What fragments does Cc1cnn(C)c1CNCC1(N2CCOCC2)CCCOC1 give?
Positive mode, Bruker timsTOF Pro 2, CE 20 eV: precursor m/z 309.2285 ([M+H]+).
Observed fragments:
97.066 [2%] C6H9O+ / 100.077 [86%] C5H10NO+ / 109.077 [94%] C6H9N2+ / 138.104 [10%] C7H12N3+ / 184.134 [80%] C10H18NO2+ / 199.145 [10%] C10H19N2O2+ / 222.161 [17%] C12H20N3O+ / 309.229 [100%] C16H29N4O2+.
Collision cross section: 168.2
